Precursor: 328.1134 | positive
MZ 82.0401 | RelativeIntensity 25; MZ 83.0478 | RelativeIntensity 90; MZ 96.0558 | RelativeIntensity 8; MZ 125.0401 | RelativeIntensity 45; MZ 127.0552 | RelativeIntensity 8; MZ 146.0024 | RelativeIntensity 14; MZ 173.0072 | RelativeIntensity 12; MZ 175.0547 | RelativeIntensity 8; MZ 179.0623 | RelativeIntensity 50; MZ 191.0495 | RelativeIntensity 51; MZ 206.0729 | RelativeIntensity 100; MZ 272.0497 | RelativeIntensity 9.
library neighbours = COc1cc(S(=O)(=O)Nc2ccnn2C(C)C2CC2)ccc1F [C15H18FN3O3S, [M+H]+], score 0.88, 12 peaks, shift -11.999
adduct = [M+H]+
neutral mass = 327.1053
candidate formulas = C14H18FN3O3S (+2.5 ppm), C10H17N9S2 (+3.9 ppm), C11H16F3N3O5 (+5.9 ppm), C13H17F4NO4 (-9.9 ppm); 58 CHNOPSFCl formulas within 10 ppm
formula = C14H18FN3O3S
neutral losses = C4H8 (butene) to 272.0497
smiles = c1cc(S(=O)(=O)Nc2ccnn2CC(C)C)cc(OC)c1F
instrument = Bruker timsTOF Pro 2
collision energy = 40 eV
ccs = 173.8
